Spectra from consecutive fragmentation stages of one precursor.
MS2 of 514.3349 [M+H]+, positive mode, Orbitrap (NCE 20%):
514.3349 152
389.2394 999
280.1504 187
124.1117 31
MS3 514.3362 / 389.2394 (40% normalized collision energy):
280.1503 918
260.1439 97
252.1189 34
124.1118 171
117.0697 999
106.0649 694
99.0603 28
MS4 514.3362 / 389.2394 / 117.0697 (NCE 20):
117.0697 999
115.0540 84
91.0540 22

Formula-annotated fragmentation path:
C29H42F2N5O+, minus C6H11N3 gives C23H31F2N2O+, minus C14H22F2N2O gives C9H9+
1. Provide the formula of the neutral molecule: C29H41F2N5O
2. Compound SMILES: Cc1nnc(C(C)C)n1C1CC2CCC(C1)N2CCC(NC(=O)C1CCC(F)(F)CC1)c1ccccc1
3. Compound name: Maraviroc
